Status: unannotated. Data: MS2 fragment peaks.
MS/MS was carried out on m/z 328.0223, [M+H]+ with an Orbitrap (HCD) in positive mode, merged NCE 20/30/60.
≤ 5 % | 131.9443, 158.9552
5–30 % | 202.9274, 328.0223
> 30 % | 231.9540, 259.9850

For [M+H]+ the neutral molecule weighs 328.0223 - 1.0073 = 327.0150.
The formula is C11H14BrN5S (-0.9 ppm, RDBE 7).
Given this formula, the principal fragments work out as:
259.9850 C8H11BrN3S+, loss of C3H4N2
231.9540 C6H7BrN3S+, loss of C5H8N2
202.9274 C5H4BrN2S+, loss of C6H11N3
158.9552 C4H4BrN2+, loss of C7H11N3S
Annotated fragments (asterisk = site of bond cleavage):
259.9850 *CCCNc1nc(SC)ncc1Br
231.9540 *CNc1nc(SC)ncc1Br
202.9274 *c1nc(SC)ncc1Br
158.9552 *c1ncc(Br)c(*)n1
So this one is 5-bromo-N-[3-(1H-imidazol-1-yl)propyl]-2-(methylsulfanyl)pyrimidin-4-amine, C11H14BrN5S, with SMILES CSc1ncc(Br)c(NCCCn2ccnc2)n1.
